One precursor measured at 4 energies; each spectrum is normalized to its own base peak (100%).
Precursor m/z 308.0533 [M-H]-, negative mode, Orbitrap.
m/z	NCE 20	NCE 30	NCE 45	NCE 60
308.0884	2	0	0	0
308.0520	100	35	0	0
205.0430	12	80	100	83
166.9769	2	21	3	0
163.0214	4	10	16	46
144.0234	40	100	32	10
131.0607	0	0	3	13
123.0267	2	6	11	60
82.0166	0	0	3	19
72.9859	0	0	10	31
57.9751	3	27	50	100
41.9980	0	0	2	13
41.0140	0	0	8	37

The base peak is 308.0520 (C13H14N3O2S2-) when the collision energy is low and 57.9751 (CNS-) when it is high.
1. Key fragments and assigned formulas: 163.0214 C9H7OS-, 144.0234 C4H6N3OS-, 123.0267 C7H7S-, 57.9751 CNS-, 41.9980 CNO-
2. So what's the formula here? C13H15N3O2S2
3. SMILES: COCc1nnc(NC(=O)CSc2ccc(C)cc2)s1
